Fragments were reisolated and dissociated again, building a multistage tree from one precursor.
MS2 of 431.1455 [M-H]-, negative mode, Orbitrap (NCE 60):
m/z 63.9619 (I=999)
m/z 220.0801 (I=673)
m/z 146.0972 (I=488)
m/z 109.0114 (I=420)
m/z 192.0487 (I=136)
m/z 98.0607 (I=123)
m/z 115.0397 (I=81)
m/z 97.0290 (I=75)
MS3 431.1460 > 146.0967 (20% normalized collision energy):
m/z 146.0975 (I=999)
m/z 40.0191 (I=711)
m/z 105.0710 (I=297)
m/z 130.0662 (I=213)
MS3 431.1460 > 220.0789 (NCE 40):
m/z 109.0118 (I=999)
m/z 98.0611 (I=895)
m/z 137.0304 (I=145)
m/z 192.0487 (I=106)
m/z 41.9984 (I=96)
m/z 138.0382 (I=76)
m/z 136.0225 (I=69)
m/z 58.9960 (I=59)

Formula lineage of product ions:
C22H27N2O3S2- -(C12H15NO3S2)-> C10H12N-
C22H27N2O3S2- -(C10H13NO2S)-> C12H14NOS-
{"formula": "C22H28N2O3S2", "name": "5-CYCLOBUTANECARBONYL-N-[1-(4-ETHYLPHENYL)ETHYL]-4H,5H,6H,7H-THIENO[3,2-C]PYRIDINE-2-SULFONAMIDE", "smiles": "CCc1ccc(C(C)NS(=O)(=O)c2cc3c(s2)CCN(C(=O)C2CCC2)C3)cc1"}
